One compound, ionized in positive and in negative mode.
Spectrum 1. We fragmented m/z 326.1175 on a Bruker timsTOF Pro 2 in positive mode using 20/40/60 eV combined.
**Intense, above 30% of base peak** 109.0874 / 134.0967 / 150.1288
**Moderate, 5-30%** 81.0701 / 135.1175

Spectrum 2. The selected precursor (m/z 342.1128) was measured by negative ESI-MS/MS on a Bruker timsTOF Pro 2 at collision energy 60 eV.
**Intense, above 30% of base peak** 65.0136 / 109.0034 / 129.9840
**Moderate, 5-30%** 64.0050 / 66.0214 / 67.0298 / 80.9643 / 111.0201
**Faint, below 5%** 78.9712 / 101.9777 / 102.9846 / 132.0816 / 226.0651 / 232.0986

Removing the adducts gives 343.1208 from 326.1175 as [M+H-H2O]+; 343.1201 from 342.1128 as [M-H]-.
Formula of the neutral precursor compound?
C14H21N3O5S
What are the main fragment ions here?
from the [M+H-H2O]+ precursor, 150.1288 C10H16N+, 135.1175 C10H15+, 134.0967 C9H12N+, 109.0874 C7H11N+, 81.0701 C6H9+
Give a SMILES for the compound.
CC1(C)CN(S(=O)(=O)c2[nH]ncc2C(=O)O)CC2(CCCC2)O1
